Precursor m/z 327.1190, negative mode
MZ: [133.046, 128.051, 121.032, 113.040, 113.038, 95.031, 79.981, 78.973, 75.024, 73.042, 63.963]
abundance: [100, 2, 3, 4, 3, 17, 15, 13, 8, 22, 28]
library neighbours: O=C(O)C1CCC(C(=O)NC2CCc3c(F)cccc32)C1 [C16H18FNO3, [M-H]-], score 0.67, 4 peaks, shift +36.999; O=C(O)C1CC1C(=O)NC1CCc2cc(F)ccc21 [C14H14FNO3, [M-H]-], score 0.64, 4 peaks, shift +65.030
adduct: [M-H]-
candidate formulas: C15H21FN2O3S (+1.8 ppm), C14H23ClF2O4 (+3.0 ppm), C13H26FO4PS (-3.3 ppm), C11H21FN2O8 (-5.8 ppm), C15H16N6O3 (-6.4 ppm); 60 CHNOPSFCl formulas within 10 ppm
formula: C15H21FN2O3S
fragments: 133.046 C9H6F-; 73.042 C2H5N2O-; 63.963 O2S-
groups: amide; sulfonamide; benzene ring; aryl fluoride
smiles: CCCCS(=O)(=O)NCC(=O)NC1CCc2c(F)cccc21
name: 2-(butane-1-sulfonamido)-N-(4-fluoro-2,3-dihydro-1H-inden-1-yl)acetamide
instrument: Bruker timsTOF Pro 2
collision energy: 60 eV
ccs: 181.1
